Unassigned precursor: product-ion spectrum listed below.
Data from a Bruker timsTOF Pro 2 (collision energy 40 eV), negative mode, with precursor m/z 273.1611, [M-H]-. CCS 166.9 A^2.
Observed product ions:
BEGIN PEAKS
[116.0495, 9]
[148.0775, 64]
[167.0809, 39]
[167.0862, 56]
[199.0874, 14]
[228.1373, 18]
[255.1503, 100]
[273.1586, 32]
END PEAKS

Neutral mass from [M-H]-: 273.1611 + 1.0073 = 274.1684 Da.
My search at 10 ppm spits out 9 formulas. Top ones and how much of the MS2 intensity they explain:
C16H22N2O2 +0.9 ppm, 100%
C9H22N8S -1.6 ppm, 39%
C13H23FN2O3 -3.3 ppm, 74%
C11H22F4N2O +5.7 ppm, 57%
C9H19FN8O +6.5 ppm, 97%
Note: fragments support C16H22N2O2 best. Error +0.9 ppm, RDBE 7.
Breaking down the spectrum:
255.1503 C16H19N2O-, loss of water (H2O)
228.1373 C15H18NO-, loss of formamide (or NH3 + CO) (CH3NO)
199.0874 C12H11N2O-, loss of C4H10O
167.0809 C8H11N2O2-, loss of C8H10
148.0775 C9H10NO-, loss of C7H11NO
Product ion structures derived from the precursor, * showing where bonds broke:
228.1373 *C1(NC(=O)c2ccccc2CC)CCCCC1
167.0809 *C(=O)NC1(C(N)=O)CCCCC1
148.0775 *NC(=O)c1ccccc1CC
Assigned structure CCc1ccccc1C(=O)NC1(C(N)=O)CCCCC1; molecular formula C16H22N2O2.
